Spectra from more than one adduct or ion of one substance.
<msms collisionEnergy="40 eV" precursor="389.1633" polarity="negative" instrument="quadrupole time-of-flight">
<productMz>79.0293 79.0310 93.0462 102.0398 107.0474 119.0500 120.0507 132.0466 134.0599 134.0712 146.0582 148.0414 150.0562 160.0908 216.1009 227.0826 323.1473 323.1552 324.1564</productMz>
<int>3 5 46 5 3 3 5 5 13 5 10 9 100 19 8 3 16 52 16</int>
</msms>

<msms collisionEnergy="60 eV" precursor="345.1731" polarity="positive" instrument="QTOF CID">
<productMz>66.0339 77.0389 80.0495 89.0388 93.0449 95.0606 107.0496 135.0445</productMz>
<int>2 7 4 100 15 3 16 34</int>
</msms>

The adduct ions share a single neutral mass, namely 344.1651 from 389.1633 as [M+HCOO]-, 344.1658 from 345.1731 as [M+H]+.
Formula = C18H21FN4O2
Fragments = from the [M+HCOO]- precursor, 150.0562 C8H8NO2-; 134.0712 C7H8N3-; 134.0599 C8H8NO-; 119.0500 C8H7O-; 93.0462 C5H5N2-
Smiles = O=C(NCC1CC(F)CN1Cc1cncnc1)c1cccc(CO)c1
